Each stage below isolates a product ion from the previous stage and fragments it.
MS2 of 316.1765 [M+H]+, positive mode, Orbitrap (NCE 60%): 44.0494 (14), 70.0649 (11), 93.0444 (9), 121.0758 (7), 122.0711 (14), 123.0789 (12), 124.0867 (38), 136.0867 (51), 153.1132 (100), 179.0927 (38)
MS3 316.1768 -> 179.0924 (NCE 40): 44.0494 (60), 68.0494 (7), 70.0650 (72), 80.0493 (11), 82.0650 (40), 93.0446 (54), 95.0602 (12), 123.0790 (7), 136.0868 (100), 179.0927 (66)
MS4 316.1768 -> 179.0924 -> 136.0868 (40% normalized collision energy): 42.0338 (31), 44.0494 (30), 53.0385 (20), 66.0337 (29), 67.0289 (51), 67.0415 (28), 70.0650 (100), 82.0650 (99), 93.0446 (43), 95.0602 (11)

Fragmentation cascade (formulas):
C16H22N5O2+ -(C8H11NO)-> C8H11N4O+ -(CHNO)-> C7H10N3+
- Formula: C16H21N5O2
- Suggested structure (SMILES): c1c(OC)ccc(NC(=O)NCc2nccc(N(C)C)n2)c1C
